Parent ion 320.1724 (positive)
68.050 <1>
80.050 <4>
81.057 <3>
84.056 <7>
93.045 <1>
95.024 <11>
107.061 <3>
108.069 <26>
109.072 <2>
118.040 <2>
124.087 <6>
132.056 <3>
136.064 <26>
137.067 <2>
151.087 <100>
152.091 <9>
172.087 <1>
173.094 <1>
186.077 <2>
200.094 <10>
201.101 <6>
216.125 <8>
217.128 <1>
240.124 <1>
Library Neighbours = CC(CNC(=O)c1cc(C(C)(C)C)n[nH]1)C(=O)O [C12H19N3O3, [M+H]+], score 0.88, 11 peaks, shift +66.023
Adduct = [M+H]+
Candidate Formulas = C12H22FN5O4 (-1.4 ppm), C15H21N5O3 (+2.1 ppm), C14H26ClN3O3 (-3.6 ppm), C14H25NO7 (+6.3 ppm), C10H19F2N9O (-9.2 ppm); 21 CHNOPSFCl formulas within 10 ppm
Formula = C15H21N5O3
Smiles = CC(C)(C)c1cc(C(=O)Nc2ccn(C(C)(C)C(=O)O)n2)[nH]n1
Instrument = Bruker timsTOF Pro 2
Collision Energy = 60 eV
Ccs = 182.5
